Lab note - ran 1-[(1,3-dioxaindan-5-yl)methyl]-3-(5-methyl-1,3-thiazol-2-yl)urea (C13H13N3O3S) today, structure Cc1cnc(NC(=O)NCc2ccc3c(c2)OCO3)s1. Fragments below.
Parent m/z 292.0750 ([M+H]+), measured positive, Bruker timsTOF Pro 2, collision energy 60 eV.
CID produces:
73.011|0.241;77.039|0.926 "C6H5+";79.055|0.139 "C6H7+";88.023|0.040;105.034|0.352 "C7H5O+";107.049|0.038 "C7H7O+";115.032|0.178 "C4H7N2S+";135.044|1.000 "C8H7O2+"
